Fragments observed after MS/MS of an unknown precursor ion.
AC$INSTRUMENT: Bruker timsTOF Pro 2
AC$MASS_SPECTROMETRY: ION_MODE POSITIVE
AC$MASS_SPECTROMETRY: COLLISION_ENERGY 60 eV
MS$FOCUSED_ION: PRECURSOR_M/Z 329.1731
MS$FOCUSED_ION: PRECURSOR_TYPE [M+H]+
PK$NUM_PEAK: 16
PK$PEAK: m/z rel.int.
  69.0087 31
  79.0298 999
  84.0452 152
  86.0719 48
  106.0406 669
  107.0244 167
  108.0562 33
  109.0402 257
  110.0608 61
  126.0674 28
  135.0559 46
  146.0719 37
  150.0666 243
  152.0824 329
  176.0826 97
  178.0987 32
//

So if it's [M+H]+, the molecule itself is 329.1731 - 1.0073 = 328.1658 Da.
Of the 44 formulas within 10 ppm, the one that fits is C16H20N6O2 (+3.2 ppm, RDBE 10).
Sub-formulas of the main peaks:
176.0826 C9H10N3O+, loss of C7H11N3O
152.0824 C7H10N3O+, loss of C9H11N3O
150.0666 C7H8N3O+, loss of C9H13N3O
135.0559 C7H7N2O+, loss of C9H14N4O
109.0402 C5H5N2O+, loss of C11H16N4O
107.0244 C5H3N2O+, loss of C11H18N4O
106.0406 C5H4N3+, loss of C11H17N3O2
84.0452 C4H6NO+, loss of C12H15N5O
79.0298 C4H3N2+, loss of C12H18N4O2
Substructure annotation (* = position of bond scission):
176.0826 *CCN(CC*)C(=O)c1cnccn1
152.0824 *N(*)c1nc(C)cc(OCC)n1
135.0559 *c1nc(C)cc(OCC)n1
109.0402 *C(=O)c1cnccn1
Conclusion: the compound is CCOc1cc(C)nc(N2CCN(C(=O)c3cnccn3)CC2)n1, formula C16H20N6O2.
